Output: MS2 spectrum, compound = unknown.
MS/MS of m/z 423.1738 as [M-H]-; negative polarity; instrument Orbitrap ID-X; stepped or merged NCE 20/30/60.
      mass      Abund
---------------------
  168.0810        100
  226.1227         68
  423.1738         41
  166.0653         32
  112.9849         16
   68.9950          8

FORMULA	C24H28N2O3S
SMILES	c1cc(S(=O)(=O)NCC(c2cccc3ccccc23)N2CCOCC2)cc(C)c1C
